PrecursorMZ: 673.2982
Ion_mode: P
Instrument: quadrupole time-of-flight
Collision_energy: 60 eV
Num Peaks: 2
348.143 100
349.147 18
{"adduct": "[2M+Na]+", "formula": "C17H19N5O2"}
